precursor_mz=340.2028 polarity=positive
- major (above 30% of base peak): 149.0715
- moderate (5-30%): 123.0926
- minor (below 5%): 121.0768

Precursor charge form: [M+H]+
Candidate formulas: C20H25N3O2 (+2.5 ppm), C17H26F5N (-8.9 ppm), C10H29N9S2 (-9.5 ppm); 29 CHNOPSFCl formulas within 10 ppm
Molecular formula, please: C20H25N3O2
Peak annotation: 149.0715 C8H9N2O+, 123.0926 C7H11N2+, 121.0768 C7H9N2+
Elucidated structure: Cc1ccc(NC(=O)NCC2CCCOC2c2ccccc2)c(C)n1
Instrument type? Bruker timsTOF Pro 2
Energy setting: 40 eV
Collision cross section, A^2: 184.1
